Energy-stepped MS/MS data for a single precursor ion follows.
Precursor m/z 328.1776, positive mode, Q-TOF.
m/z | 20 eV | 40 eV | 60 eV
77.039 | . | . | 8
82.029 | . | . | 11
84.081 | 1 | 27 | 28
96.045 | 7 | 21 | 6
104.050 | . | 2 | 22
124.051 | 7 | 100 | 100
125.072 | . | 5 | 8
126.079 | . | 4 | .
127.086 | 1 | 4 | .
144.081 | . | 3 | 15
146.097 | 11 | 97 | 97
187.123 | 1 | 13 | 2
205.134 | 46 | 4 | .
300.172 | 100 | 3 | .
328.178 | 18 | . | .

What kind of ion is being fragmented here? [M+H]+. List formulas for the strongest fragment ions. 205.134 C12H17N2O+, 187.123 C12H15N2+, 146.097 C10H12N+, 144.081 C10H10N+, 124.051 C5H6N3O+, 104.050 C7H6N+, 96.045 C5H6NO+, 84.081 C5H10N+. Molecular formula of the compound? C17H21N5O2. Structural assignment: CN(C(=O)Cc1cnnn1C)C1CCCN(c2ccccc2)C1=O.
